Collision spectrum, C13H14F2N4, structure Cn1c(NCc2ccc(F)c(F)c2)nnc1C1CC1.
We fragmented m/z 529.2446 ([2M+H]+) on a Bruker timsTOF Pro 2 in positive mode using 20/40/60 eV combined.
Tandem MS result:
+++, > 30 %: 265.126 [C13H15F2N4+]
++, 5–30 %: 127.036 [C7H5F2+]
+, ≤ 5 %: 138.094,245.118 [C13H14FN4+],123.069,122.042 [C7H5FN+]
